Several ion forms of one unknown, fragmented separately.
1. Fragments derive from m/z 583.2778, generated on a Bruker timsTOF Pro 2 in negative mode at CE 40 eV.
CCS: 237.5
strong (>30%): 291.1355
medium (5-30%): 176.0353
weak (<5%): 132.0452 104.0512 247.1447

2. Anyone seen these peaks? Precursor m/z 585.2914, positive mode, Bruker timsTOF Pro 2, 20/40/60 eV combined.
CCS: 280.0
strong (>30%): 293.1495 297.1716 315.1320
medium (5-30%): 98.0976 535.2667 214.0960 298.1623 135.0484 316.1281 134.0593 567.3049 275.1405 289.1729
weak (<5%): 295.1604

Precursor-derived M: 292.1425 from 583.2778 as [2M-H]-; 292.1421 from 585.2914 as [2M+H]+.
MolecularFormula: C15H20N2O4. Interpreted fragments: from the [2M-H]- precursor, 291.1355 C15H19N2O4-; 176.0353 C9H6NO3-. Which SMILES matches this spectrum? C(=O)(O)c1cccc(CNC(=O)N2CC(C)CC(O)C2)c1.
